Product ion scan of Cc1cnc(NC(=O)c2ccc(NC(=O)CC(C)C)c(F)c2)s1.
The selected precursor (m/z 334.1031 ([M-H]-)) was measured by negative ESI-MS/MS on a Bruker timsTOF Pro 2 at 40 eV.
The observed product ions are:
Dominant, >30%: 242.0935 / 262.0998 | Intermediate, 5-30%: 113.0174 [C4H5N2S-] / 174.0921 [C11H12NO-] / 199.0387 / 199.0877 [C12H11N2O-] | Minor, <5%: 112.0096 [C4H4N2S-] / 177.0340
Collision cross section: 186.9
